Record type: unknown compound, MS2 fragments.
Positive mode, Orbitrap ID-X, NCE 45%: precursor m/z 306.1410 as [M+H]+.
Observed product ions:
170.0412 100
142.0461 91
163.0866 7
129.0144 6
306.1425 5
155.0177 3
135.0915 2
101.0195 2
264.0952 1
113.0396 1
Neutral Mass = 305.1340
Formula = C16H17F2N3O
Rdbe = 9
Groups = amide, benzene ring, pyrazole, aryl fluoride
Smiles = CN(C(=O)c1c2c(nn1C)CCCC2)c1cc(F)ccc1F
